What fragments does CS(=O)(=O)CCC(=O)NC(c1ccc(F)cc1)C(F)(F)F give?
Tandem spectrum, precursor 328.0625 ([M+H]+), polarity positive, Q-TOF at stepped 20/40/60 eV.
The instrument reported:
strong: 127.0355, 177.0324, 135.0113, 73.0290
medium: 194.0590, 328.0624, 117.0008, 248.0699
CCS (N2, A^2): 169.6
